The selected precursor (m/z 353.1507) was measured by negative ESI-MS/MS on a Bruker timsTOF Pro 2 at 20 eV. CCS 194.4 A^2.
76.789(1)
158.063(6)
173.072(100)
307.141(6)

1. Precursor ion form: [M+HCOO]-
2. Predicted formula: C19H20N2O2
3. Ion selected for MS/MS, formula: C20H21N2O4-
4. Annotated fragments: 173.072 C10H9N2O-
5. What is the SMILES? c1ccc(CNC(=O)NCC#Cc2ccccc2)c(COC)c1
6. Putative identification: 3-{[2-(methoxymethyl)phenyl]methyl}-1-(3-phenylprop-2-yn-1-yl)urea
